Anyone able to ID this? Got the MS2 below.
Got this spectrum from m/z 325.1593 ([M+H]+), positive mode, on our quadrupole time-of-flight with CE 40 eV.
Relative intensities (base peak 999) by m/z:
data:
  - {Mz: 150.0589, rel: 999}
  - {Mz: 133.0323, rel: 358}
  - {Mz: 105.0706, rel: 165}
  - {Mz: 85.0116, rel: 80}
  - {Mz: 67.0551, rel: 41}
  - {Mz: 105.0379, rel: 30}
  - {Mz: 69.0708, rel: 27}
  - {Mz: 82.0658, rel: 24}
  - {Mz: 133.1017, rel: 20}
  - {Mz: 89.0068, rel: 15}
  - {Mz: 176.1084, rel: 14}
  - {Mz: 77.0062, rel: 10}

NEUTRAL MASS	324.1508
FRAGMENTS	150.0589 C5H12NO2S+, 133.0323 C5H9O2S+, 105.0706 C8H9+, 105.0379 C4H9OS+, 85.0116 C4H5S+, 67.0551 C5H7+
FORMULA	C16H24N2O3S
GROUPS	urea; benzene ring
SMILES	Cc1cccc(C(C)CNC(=O)NCC2CCCS2(=O)=O)c1
